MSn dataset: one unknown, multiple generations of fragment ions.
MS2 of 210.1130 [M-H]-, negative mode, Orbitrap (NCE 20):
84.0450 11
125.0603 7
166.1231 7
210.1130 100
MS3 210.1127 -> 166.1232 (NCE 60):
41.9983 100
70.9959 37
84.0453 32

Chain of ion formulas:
C11H16NO3- -(CO2)-> C10H16NO-
FORMULA: C11H17NO3
SMILES: O=C(O)C1CCC(NC(=O)C2CC2)CC1
